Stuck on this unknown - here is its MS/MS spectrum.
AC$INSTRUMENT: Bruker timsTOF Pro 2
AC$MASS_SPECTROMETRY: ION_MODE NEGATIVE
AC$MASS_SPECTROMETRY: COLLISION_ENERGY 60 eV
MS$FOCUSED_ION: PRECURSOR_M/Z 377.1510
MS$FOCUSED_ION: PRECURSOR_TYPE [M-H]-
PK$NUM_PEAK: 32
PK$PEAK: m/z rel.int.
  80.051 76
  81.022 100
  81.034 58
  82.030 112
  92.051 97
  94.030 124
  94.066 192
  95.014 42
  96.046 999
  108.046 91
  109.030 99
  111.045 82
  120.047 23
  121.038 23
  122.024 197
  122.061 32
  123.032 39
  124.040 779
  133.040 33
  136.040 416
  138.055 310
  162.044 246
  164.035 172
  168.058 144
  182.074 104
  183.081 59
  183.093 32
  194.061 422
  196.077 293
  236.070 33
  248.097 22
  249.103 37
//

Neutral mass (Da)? 378.1580. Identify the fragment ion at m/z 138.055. C7H8NO2-. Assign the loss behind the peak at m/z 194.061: C9H13NO3. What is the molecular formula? C22H22N2O4. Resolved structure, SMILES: COc1ccc(-c2ccc(CNC(=O)Cn3c(C)cc(O)cc3=O)cc2)cc1.
